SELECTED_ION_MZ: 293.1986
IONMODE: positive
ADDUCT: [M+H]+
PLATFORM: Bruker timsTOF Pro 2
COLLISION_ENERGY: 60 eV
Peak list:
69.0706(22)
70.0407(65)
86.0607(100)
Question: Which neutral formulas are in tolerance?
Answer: C15H24N4O2 (+4.8 ppm), C12H28N4O2S (-6.8 ppm), C10H22F2N8 (-7.6 ppm); 11 CHNOPSFCl formulas within 10 ppm
Question: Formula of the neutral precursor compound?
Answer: C15H24N4O2
Question: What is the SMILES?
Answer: O=C(C1CCCCCCC1)N1CCOCC1c1nc[nH]n1
